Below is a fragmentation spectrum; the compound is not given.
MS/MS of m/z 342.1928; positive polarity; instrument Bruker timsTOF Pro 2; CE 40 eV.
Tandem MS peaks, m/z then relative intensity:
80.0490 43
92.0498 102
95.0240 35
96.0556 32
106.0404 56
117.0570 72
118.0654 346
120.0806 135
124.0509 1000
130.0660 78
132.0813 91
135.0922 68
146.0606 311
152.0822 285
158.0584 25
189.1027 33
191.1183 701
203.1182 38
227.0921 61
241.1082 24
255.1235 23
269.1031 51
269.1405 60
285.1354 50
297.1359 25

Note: [M+H]+ assumed; M = 342.1928 - 1.0073 = 341.1855 Da.
32 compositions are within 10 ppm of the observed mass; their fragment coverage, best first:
C18H23N5O2 +1.0 ppm, 100%
C13H24ClN9 +3.5 ppm, 96%
C16H28N3O3P -3.8 ppm, 95%
C15H24FN5O3 -2.3 ppm, 92%
Record: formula C18H23N5O2; mass accuracy +1.0 ppm; RDBE 10; chosen by fragment support.
Identify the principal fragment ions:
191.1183 C11H15N2O+, loss of C7H9N3O
152.0822 C7H10N3O+, loss of C11H14N2O
146.0606 C9H8NO+, loss of C9H16N4O
132.0813 C9H10N+, loss of C9H14N4O2
130.0660 C9H8N+, loss of C9H16N4O2
124.0509 C5H6N3O+, loss of C13H18N2O
120.0806 C8H10N+, loss of C10H14N4O2
118.0654 C8H8N+, loss of C10H16N4O2
92.0498 C6H6N+, loss of C12H18N4O2
For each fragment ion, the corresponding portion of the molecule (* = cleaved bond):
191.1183 *C1CC(=O)N(CC)C1c1cccnc1
152.0822 *CNc1cncc(OCC)n1
92.0498 *C(*)c1cccnc1
Candidate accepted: CCOc1cncc(NCC2CC(=O)N(CC)C2c2cccnc2)n1, C18H23N5O2.
